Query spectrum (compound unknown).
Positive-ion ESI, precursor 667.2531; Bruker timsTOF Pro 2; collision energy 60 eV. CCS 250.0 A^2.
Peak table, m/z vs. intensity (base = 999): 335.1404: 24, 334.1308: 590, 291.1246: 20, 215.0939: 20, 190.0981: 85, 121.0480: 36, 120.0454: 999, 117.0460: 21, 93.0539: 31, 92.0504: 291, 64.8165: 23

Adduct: [2M+H]+
Formula: C18H15N5O2
Smiles: Cc1ncccc1-c1nc(-c2cccc(-n3c(C)c[nH]c3=O)c2)no1
